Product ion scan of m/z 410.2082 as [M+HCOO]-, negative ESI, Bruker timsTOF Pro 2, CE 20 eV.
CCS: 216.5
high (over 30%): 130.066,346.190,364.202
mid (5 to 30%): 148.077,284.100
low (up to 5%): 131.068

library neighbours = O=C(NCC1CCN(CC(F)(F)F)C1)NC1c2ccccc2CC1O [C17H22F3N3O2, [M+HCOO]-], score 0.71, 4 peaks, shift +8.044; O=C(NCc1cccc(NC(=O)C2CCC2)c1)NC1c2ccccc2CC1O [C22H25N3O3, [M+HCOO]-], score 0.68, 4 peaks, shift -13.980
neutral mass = 365.2103
candidate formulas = C19H31ClF3N (+0.8 ppm), C22H27N3O2 (-0.9 ppm), C15H27N9S (-2.8 ppm); 31 CHNOPSFCl formulas within 10 ppm
formula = C22H27N3O2
fragments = 364.202 C22H26N3O2-, 346.190 C22H24N3O-, 148.077 C9H10NO-, 130.066 C9H8N-
rdbe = 11
smiles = CC(NC(=O)NC1c2ccccc2CC1O)c1cccc(N2CCCC2)c1
